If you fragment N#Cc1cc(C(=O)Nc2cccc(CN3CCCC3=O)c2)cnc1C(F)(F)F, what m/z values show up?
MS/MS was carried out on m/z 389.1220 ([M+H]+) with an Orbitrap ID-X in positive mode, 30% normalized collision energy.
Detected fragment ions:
70.065 39 C4H8N+
98.060 260 C5H8NO+
277.059 48 C14H8F3N2O+
282.067 48
304.069 999 C15H9F3N3O+
322.080 319 C15H11F3N3O2+
371.111 38 C19H14F3N4O+
389.122 37 C19H16F3N4O2+
